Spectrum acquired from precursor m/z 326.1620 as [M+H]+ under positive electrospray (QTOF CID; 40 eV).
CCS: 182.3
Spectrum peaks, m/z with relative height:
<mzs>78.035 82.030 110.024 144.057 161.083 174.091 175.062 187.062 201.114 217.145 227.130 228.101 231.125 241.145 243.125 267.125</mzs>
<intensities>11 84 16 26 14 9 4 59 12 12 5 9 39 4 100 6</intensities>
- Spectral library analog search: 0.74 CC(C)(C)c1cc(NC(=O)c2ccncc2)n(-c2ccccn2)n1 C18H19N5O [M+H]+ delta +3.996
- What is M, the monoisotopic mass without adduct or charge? 325.1539
- Molecular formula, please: C17H19N5O2
- What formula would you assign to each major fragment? 243.125 C13H15N4O+, 231.125 C12H15N4O+, 187.062 C9H7N4O+, 144.057 C8H6N3+, 82.030 C4H4NO+
- Which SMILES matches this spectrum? Cc1cc(C(=O)Nc2cc(C(C)(C)C)nn2-c2ccccn2)on1
